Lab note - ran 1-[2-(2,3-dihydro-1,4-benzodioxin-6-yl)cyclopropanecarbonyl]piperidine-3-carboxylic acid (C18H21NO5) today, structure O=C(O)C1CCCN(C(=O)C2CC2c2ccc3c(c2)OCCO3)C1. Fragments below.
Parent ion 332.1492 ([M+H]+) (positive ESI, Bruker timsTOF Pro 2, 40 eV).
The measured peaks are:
strong (>30%): 131.050 [C9H7O+] 175.076 [C11H11O2+] 185.060 [C12H9O2+] 203.071 [C12H11O3+]
medium (5-30%): 84.082 [C5H10N+] 103.055 [C8H7+] 112.076 [C6H10NO+] 119.050 [C8H7O+] 130.087 [C6H12NO2+] 147.045 [C9H7O2+] 159.045 [C10H7O2+] 160.052 [C10H8O2+]
weak (<5%): 175.040 [C10H7O3+] 213.066
Collision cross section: 180.1
